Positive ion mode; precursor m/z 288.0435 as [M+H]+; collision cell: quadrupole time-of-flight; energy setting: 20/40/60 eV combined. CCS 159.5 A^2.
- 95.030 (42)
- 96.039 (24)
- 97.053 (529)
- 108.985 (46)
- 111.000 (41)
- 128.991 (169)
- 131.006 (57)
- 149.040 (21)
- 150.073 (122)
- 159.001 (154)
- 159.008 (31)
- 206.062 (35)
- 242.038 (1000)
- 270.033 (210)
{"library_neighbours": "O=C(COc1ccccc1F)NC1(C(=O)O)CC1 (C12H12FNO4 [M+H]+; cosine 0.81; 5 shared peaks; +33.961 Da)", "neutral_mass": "287.0361", "candidate_formulas": "C12H11ClFNO4 (+0.6 ppm), C11H11FNO5P (+1.2 ppm), C14H10NO4P (+5.2 ppm), C9H10F4NO3P (+9.7 ppm), C8H7ClFN7O2 (+9.9 ppm); 47 CHNOPSFCl formulas within 10 ppm", "formula": "C12H11ClFNO4", "precursor_ion": "C12H12ClFNO4+", "fragments": "270.033 C12H10ClFNO3+; 242.038 C11H10ClFNO2+; 159.001 C7H5ClFO+; 128.991 C6H3ClF+; 97.053 C5H7NO+", "rdbe": "7", "smiles": "O=C(COc1ccc(F)cc1Cl)NC1(C(=O)O)CC1", "name": "1-[2-(2-chloro-4-fluorophenoxy)acetamido]cyclopropane-1-carboxylic acid"}
